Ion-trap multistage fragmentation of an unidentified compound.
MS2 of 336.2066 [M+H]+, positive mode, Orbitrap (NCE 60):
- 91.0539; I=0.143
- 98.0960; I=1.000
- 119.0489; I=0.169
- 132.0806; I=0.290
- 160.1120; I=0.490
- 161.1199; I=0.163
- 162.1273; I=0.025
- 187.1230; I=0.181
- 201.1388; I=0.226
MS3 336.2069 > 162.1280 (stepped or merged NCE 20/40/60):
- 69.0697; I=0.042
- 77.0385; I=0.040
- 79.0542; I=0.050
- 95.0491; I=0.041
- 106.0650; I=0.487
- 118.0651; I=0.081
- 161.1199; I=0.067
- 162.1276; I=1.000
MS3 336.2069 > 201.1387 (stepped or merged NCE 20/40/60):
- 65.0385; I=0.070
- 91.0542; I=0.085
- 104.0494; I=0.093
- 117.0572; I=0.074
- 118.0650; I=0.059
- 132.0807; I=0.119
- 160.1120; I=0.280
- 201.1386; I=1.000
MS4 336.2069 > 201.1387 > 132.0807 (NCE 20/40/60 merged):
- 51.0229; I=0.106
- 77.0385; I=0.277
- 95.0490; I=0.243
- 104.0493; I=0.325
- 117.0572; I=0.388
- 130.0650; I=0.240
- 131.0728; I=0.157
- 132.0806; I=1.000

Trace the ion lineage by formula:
C21H26N3O+ -(C10H10N2O)-> C11H16N+
C21H26N3O+ -(C8H9NO)-> C13H17N2+ -(C4H7N)-> C9H10N+
Q: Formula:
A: C21H25N3O
Q: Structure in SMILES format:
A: CC(=NNC(=O)c1ccccc1C)c1ccc(N2CCCCC2)cc1
